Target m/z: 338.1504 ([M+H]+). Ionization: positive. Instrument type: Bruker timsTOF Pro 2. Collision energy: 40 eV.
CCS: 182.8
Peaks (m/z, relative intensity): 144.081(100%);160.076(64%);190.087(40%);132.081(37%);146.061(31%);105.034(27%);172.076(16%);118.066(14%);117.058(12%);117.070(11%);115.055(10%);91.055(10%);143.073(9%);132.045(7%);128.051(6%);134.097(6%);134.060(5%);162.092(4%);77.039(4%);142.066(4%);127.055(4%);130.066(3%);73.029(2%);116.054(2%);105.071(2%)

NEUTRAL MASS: 337.1426
PRECURSOR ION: C19H20N3O3+
FRAGMENTS: 190.087 C11H12NO2+; 172.076 C11H10NO+; 160.076 C10H10NO+; 146.061 C9H8NO+; 144.081 C10H10N+; 132.081 C9H10N+; 118.066 C8H8N+; 105.034 C7H5O+
DIAGNOSTIC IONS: 105.034 = benzoyl
FORMULA: C19H19N3O3
RDBE: 12
GROUPS: amide; aniline nitrogen; benzene ring; morpholine
NAME: N-(2-methyl-1,3-benzoxazol-5-yl)-2-(morpholin-4-yl)benzamide
SMILES: Cc1nc2cc(NC(=O)c3ccccc3N3CCOCC3)ccc2o1
